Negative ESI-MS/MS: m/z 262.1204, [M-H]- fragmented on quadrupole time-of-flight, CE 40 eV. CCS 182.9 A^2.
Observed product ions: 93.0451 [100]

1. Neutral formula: C13H17N3O3
2. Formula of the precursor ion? C13H16N3O3-
3. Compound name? 2-[1-(6-methylpyridazine-4-carbonyl)piperidin-2-yl]acetic acid
4. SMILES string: c1nnc(C)cc1C(=O)N1CCCCC1CC(=O)O
